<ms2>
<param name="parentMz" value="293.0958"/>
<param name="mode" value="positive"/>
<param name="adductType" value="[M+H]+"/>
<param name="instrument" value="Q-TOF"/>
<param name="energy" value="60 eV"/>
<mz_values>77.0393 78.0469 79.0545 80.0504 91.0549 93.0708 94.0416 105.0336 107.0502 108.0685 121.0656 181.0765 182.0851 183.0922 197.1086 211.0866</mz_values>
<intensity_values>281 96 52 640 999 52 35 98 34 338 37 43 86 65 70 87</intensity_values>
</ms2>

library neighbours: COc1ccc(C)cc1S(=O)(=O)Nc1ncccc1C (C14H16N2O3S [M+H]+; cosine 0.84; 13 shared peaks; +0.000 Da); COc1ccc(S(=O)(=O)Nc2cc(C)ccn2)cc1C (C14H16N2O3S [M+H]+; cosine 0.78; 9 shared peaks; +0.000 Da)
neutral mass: 292.0882
formula: C14H16N2O3S
smiles: c1cc(OC)c(S(=O)(=O)Nc2cc(C)ccn2)cc1C
